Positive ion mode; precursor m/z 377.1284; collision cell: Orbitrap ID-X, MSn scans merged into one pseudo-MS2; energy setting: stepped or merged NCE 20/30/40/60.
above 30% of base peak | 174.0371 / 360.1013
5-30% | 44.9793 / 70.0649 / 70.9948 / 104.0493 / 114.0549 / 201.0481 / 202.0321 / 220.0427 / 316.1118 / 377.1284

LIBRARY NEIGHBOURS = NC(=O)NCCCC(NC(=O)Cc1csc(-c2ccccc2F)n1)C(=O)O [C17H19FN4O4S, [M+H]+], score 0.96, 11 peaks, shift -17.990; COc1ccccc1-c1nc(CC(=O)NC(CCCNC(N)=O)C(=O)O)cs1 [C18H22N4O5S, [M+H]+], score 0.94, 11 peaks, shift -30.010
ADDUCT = [M+H]+
NEUTRAL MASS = 376.1205
FORMULA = C17H20N4O4S
SMILES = NC(=O)NCCCC(NC(=O)Cc1csc(-c2ccccc2)n1)C(=O)O
